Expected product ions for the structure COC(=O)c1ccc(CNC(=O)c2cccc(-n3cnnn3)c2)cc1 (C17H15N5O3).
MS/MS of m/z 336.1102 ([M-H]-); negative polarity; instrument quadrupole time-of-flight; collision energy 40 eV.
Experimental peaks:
102.035[5%][C7H4N-] 115.031[5%] 116.038[74%] 117.046[100%] 120.021[2%] 129.047[3%] 135.045[12%][C8H7O2-] 142.041[18%] 145.040[3%] 230.071[2%]
Ion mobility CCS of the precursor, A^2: 187.2
